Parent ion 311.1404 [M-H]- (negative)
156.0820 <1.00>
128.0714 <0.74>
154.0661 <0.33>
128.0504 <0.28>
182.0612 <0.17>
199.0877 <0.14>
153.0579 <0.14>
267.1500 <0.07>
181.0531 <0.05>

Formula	C18H20N2O3
Precursor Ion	C18H19N2O3-
Fragments	182.0612 C12H8NO-; 156.0820 C11H10N-; 154.0661 C11H8N-; 128.0714 C6H10NO2-; 128.0504 C9H6N-
Smiles	CC1CN(C(=O)CCc2ccnc3ccccc23)CC1C(=O)O
Instrument	Bruker timsTOF Pro 2
Collision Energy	40 eV
Ccs	178.7
